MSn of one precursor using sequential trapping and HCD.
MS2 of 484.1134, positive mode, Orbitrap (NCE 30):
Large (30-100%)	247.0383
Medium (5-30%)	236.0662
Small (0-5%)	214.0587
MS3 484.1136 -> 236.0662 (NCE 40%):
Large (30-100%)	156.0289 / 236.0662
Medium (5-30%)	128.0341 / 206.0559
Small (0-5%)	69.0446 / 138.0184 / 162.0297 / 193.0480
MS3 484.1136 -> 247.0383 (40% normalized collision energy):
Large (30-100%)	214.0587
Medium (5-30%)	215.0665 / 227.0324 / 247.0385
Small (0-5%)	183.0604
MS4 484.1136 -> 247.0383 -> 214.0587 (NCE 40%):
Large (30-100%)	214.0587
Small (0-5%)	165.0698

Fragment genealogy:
C24H20F2N3O4S+ -(C10H11N3O4)-> C14H9F2S+ -(HS)-> C14H8F2+
Question: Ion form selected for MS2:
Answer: [M+H]+
Question: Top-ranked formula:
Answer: C24H19F2N3O4S
Question: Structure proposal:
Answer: O=C1c2c(O)c(=O)ccn2N(C2c3ccccc3SCc3c2ccc(F)c3F)C2COCCN12
Question: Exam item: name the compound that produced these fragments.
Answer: Baloxavir
